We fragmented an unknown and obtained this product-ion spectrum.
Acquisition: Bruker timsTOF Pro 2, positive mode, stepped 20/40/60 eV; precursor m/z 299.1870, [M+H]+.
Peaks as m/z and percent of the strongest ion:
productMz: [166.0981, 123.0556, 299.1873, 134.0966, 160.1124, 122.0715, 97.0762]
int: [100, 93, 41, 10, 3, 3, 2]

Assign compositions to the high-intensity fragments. 166.0981 C8H12N3O+, 160.1124 C11H14N+, 134.0966 C9H12N+, 123.0556 C6H7N2O+
Mass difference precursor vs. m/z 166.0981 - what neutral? C9H11N
Give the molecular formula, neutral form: C17H22N4O
Groups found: amide; tertiary amine; benzene ring; pyrazole
Structure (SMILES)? c1(C)cc(C(=O)NCCN2CCc3ccccc3C2)n(C)n1
